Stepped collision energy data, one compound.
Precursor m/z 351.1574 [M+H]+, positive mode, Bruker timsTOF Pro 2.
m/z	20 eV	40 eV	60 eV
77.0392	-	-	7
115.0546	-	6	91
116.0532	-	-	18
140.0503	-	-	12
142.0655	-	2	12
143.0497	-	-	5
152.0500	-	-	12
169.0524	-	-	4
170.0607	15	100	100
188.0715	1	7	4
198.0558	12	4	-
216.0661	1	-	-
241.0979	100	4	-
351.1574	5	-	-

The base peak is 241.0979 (C14H13N2O2+) when the collision energy is low and 170.0607 (C11H8NO+) when it is high.
1. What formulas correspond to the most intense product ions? 241.0979 C14H13N2O2+; 198.0558 C12H8NO2+; 170.0607 C11H8NO+; 152.0500 C11H6N+; 142.0655 C10H8N+; 140.0503 C10H6N+
2. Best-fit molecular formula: C18H18N6O2
3. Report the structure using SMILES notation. n1ccc(Oc2ccccc2)cc1C(=O)NC(C)c1nnnn1C1CC1
4. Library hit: N-[1-(1-cyclopropyl-1H-1,2,3,4-tetrazol-5-yl)ethyl]-4-phenoxypyridine-2-carboxamide
